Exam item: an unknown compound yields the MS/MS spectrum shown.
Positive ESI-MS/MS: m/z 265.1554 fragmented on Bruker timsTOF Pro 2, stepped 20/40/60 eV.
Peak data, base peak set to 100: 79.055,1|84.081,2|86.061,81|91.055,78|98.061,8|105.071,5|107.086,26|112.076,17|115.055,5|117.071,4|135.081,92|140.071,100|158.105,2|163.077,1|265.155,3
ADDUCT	[M+H]+
FORMULA	C14H20N2O3
SMILES	C(=O)(NCCCC(N)=O)C(C)Oc1ccc(C)cc1
